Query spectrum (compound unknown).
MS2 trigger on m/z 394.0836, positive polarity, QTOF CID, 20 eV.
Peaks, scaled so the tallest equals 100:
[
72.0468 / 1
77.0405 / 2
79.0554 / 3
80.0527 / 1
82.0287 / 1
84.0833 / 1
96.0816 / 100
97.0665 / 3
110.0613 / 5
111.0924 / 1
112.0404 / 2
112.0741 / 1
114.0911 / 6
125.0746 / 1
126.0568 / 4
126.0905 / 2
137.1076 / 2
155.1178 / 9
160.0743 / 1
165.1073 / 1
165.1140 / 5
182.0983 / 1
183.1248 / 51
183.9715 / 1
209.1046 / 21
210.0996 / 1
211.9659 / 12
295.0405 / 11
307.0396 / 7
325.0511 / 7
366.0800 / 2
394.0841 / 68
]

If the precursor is [M+H]+, then M = 394.0836 - 1.0073 = 393.0763 Da.
Elemental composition C17H17Cl2N5O2 (+1.0 ppm, RDBE 11), picked from 179 formulas within 10 ppm.
Product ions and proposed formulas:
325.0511 C15H15Cl2N2O2+, loss of C2H3N3
307.0396 C15H13Cl2N2O+, loss of C2H5N3O
295.0405 C14H13Cl2N2O+, loss of C3H5N3O
211.9659 C9H4Cl2NO+, loss of C8H14N4O
183.1248 C8H15N4O+, loss of C9H3Cl2NO
114.0911 C6H12NO+, loss of C11H6Cl2N4O
96.0816 C6H10N+, loss of C11H8Cl2N4O2
Suggested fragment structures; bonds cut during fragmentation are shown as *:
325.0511 *CC1(O)CCCN(C(=O)c2cc3c(Cl)c(Cl)ccc3[nH]2)C1
307.0396 *CC1(*)CCCN(C(=O)c2cc3c(Cl)c(Cl)ccc3[nH]2)C1
295.0405 *C1(*)CCCN(C(=O)c2cc3c(Cl)c(Cl)ccc3[nH]2)C1
211.9659 *C(=O)c1cc2c(Cl)c(Cl)ccc2[nH]1
Here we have 1-(4,5-dichloro-1H-indole-2-carbonyl)-3-[(1H-1,2,3-triazol-1-yl)methyl]piperidin-3-ol, C17H17Cl2N5O2, whose SMILES is Clc1c(Cl)ccc2[nH]c(C(=O)N3CCCC(O)(Cn4ccnn4)C3)cc12.
Be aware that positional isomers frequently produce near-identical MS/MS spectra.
